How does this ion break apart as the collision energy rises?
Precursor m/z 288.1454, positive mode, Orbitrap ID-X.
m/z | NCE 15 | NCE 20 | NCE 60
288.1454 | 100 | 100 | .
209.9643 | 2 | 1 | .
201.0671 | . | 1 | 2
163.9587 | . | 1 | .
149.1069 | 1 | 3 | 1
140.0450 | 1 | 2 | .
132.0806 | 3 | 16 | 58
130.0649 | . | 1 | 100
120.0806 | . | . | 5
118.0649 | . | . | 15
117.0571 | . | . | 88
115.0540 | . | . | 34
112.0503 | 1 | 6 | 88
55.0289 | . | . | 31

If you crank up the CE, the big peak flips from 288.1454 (C14H18N5O2+) to 130.0649 (C9H8N+).
{"adduct": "[M+H]+", "fragments": "132.0806 C9H10N+; 130.0649 C9H8N+; 118.0649 C8H8N+; 117.0571 C8H7N+; 115.0540 C9H7+; 112.0503 C4H6N3O+", "formula": "C14H17N5O2", "smiles": "Cn1cnn(CC(=O)N2CCCC2c2cccnc2)c1=O"}
